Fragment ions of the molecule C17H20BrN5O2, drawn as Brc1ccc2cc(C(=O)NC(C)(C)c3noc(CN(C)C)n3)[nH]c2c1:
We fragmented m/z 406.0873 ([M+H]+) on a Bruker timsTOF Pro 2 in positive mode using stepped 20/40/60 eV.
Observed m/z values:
strong (>30%): 166.950 221.956 406.089
medium (5-30%): 117.055 128.082 193.960 195.976 259.154 279.012
weak (<5%): 186.144 221.987 279.020
Collision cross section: 195.5
